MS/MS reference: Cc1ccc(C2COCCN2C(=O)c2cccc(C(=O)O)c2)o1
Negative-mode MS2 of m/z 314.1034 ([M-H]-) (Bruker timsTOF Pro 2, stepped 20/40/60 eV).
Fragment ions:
80.0270 3
81.0353 36
93.0353 5
95.0509 12
108.0221 3
121.0300 12
123.0452 90
314.1045 100
